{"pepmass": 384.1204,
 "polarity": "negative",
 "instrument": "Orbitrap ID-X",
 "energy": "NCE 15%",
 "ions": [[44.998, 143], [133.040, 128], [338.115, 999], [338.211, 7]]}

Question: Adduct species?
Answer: [M+HCOO]-
Question: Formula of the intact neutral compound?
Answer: C18H17N3O4
Question: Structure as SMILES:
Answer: COC(=O)c1ccc(C(=O)NCCn2cc(-c3ccco3)cn2)cc1
